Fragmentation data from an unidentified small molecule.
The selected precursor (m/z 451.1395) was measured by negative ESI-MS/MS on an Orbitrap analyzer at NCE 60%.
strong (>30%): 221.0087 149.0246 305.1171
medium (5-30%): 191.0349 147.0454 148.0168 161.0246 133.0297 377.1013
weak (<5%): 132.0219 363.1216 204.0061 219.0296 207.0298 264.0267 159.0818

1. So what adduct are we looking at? [M-H]-
2. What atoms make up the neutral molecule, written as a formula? C25H24O8
3. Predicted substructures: ester; lactone; phenol; methoxy; benzene ring
4. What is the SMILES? COC(=O)C1(Cc2ccc3c(c2)C=CC(C)(C)O3)OC(=O)C(OC)=C1c1ccc(O)c(O)c1
